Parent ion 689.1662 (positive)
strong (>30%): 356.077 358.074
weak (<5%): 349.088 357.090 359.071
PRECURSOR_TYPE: [2M+Na]+
Elemental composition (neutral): C16H16ClN3O3
Instrument: Bruker timsTOF Pro 2
Collision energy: 40 eV
Collision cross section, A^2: 249.6
